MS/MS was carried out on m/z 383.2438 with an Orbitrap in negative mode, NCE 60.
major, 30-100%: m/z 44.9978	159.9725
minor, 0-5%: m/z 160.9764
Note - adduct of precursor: [M+HCOO]-
Molecular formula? C20H34O4
